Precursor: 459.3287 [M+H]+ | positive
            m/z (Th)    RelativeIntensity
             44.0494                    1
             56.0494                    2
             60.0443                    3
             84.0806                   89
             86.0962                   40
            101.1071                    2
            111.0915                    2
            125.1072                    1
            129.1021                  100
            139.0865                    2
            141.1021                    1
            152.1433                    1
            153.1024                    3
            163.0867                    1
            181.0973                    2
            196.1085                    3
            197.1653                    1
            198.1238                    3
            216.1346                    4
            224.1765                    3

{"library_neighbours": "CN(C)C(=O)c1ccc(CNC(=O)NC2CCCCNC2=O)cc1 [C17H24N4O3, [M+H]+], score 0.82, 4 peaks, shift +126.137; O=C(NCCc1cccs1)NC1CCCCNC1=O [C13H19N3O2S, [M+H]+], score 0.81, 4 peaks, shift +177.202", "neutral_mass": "458.3217", "formula": "C21H42N6O5", "fragments": "216.1346 C9H18N3O3+, 129.1021 C6H13N2O+, 86.0962 C5H12N+, 84.0806 C5H10N+, 60.0443 C2H6NO+", "name": "LSKL, Inhibitor of Thrombospondin (TSP-1)", "smiles": "CC(C)CC(N)C(=O)NC(CO)C(=O)NC(CCCCN)C(=O)NC(CC(C)C)C(N)=O", "instrument": "Orbitrap ID-X", "collision_energy": "60% (normalized)"}
